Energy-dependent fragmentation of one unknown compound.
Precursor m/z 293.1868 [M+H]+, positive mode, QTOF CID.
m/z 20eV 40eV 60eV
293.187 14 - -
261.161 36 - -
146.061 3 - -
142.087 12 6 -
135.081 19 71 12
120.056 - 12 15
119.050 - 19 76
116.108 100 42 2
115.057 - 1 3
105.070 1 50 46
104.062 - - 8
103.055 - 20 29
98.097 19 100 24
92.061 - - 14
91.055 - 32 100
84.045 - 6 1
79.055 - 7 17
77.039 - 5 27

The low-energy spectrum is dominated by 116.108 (C6H14NO+), the high-energy spectrum by 91.055 (C7H7+).
formula: C16H24N2O3
smiles: COCc1ccc(CNC(=O)N2CC(C)OC(C)C2)cc1
